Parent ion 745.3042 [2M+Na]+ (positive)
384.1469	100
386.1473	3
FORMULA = C17H23N5O2S
INSTRUMENT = Bruker timsTOF Pro 2
COLLISION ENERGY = 60 eV
CCS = 271.0
